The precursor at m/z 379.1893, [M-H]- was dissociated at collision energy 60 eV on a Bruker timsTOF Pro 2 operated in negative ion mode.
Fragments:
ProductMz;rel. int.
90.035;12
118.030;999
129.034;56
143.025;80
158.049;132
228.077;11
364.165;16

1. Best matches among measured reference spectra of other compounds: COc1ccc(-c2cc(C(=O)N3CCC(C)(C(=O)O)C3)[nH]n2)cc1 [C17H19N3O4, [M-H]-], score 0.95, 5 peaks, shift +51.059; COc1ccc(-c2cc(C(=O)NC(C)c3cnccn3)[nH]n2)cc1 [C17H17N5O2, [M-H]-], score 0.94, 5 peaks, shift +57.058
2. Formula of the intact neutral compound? C20H24N6O2
3. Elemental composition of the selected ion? C20H23N6O2-
4. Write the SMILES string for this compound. CCn1cnnc1C1CCCN(C(=O)c2cc(-c3ccc(OC)cc3)n[nH]2)C1
5. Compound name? 3-(4-ethyl-4H-1,2,4-triazol-3-yl)-1-[3-(4-methoxyphenyl)-1H-pyrazole-5-carbonyl]piperidine
